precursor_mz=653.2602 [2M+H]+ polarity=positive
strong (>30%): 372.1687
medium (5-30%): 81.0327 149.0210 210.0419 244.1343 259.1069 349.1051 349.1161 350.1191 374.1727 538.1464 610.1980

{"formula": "C18H18N2O4", "precursor_ion": "C36H37N4O8+", "smiles": "O=C1CC(C(=O)N2CCOc3ccccc32)CN1Cc1ccco1", "instrument": "Bruker timsTOF Pro 2", "collision_energy": "40 eV", "ccs": "251.0"}
